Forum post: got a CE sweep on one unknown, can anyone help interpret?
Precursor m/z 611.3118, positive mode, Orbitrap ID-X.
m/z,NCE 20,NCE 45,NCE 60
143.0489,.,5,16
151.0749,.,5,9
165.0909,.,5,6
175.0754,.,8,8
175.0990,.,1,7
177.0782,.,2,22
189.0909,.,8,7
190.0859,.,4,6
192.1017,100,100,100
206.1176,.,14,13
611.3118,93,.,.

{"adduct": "[M+H]+", "formula": "C37H42N2O6", "class": "Benzylisoquinolines", "smiles": "COc1cc2c(cc1O)C(Cc1ccc(O)c(Oc3ccc(CC4c5cc(OC)c(OC)cc5CCN4C)cc3)c1)N(C)CC2", "name": "Daurisoline"}
